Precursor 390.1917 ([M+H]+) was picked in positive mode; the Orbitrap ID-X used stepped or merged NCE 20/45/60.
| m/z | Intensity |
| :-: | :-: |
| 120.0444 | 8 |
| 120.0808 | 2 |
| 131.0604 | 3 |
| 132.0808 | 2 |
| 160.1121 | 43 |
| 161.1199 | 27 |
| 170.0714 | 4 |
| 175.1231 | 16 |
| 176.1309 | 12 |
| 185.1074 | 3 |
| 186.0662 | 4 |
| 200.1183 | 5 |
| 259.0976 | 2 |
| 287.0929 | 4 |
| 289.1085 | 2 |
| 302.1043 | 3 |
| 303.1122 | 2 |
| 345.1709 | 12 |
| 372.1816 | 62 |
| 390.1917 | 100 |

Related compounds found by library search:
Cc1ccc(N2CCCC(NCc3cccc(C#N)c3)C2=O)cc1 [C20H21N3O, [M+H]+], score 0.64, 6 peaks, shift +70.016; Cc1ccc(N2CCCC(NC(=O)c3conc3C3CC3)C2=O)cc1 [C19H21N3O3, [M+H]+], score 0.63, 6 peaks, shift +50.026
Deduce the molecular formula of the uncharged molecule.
C22H23N5O2
Fragment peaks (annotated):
372.1816 C22H22N5O+; 287.0929 C17H11N4O+; 176.1309 C11H16N2+; 175.1231 C11H15N2+; 170.0714 C10H8N3+; 161.1199 C11H15N+; 160.1121 C11H14N+; 120.0444 C7H6NO+
Can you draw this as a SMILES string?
O=C(O)c1ccccc1Nc1ccnc(Nc2ccc(N3CCCCC3)cc2)n1
